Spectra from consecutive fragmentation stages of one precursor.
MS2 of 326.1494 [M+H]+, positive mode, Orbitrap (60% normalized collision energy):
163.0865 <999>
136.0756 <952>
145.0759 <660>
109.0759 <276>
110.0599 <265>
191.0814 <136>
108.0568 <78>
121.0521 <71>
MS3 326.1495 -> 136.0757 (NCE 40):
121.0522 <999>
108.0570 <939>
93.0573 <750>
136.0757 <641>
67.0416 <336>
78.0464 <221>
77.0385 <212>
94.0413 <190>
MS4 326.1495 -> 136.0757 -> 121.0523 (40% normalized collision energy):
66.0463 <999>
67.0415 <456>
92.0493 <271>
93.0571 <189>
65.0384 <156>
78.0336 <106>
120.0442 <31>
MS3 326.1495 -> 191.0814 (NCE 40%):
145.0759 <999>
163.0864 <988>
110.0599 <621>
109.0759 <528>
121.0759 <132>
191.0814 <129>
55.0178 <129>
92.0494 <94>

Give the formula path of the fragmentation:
C18H20N3O3+ -(C10H10N2O2)-> C8H10NO+ -(CH3)-> C7H7NO+
C18H20N3O3+ -(C8H9NO)-> C10H11N2O2+
formula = C18H19N3O3
smiles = COc1ccc(N2CC(C(=O)Nc3cc(C)ccn3)CC2=O)cc1
